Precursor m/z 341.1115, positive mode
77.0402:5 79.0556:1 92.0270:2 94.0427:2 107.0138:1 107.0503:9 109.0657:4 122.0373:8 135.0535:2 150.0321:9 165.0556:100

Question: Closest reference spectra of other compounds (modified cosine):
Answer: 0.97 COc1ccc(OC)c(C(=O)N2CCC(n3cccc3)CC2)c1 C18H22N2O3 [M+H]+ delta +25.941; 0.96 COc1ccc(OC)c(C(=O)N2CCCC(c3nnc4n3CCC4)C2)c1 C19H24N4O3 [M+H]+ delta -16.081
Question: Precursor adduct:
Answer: [M+H]+
Question: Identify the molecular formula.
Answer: C16H15F3N2O3
Question: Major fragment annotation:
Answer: 165.0556 C9H9O3+
Question: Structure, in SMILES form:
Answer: COc1ccc(OC)c(C(=O)N(CC(F)(F)F)c2ccccn2)c1
Question: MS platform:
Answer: Bruker timsTOF Pro 2
Question: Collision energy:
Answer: 40 eV
Question: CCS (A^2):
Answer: 170.0
